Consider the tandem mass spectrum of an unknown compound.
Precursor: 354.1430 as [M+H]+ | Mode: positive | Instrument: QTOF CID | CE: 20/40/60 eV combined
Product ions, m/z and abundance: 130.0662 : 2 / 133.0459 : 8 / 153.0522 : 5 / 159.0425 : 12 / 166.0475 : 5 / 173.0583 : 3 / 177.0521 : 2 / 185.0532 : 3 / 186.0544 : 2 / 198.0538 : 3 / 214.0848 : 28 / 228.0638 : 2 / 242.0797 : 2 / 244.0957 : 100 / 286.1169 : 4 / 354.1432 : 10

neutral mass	353.1351
formula	C17H18F3N3O2
groups	tertiary amine, benzene ring, morpholine, trifluoromethyl
smiles	FC(F)(F)c1cccc(C2CN(Cc3noc(C4CC4)n3)CCO2)c1
